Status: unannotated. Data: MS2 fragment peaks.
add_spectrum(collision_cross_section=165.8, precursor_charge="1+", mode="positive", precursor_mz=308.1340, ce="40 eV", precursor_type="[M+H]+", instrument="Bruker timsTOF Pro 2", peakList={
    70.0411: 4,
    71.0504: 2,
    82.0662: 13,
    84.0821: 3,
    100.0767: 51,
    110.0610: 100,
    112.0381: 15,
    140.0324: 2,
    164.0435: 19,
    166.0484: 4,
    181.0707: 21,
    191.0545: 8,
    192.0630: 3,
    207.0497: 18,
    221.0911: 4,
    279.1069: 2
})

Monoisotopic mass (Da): 307.1256. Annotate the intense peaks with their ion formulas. 181.0707 C5H8F3N4+, 164.0435 C5H5F3N3+, 100.0767 C5H10NO+. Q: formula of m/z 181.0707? C5H8F3N4+. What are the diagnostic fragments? 84.0821 = tetrahydropyridinium (piperidine type). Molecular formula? C11H16F3N5O2. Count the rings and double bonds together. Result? 5. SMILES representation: O=C(NCC(n1cncn1)C(F)(F)F)C1(O)CCCNC1. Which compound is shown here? 3-hydroxy-N-[3,3,3-trifluoro-2-(1H-1,2,4-triazol-1-yl)propyl]piperidine-3-carboxamide.
